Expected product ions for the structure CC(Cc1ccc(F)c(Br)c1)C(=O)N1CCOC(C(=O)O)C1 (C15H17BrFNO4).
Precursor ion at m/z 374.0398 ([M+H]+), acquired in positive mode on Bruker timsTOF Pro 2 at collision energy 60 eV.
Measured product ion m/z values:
strong (>30%): 186.9555 [C7H5BrF+]
medium (5-30%): 86.0614 [C4H8NO+] 108.0380 [C7H5F+] 135.0613 [C9H8F+] 188.9573
weak (<5%): 107.0303 [C7H4F+] 109.0456 [C7H6F+] 116.0636 133.0454 [C9H6F+]
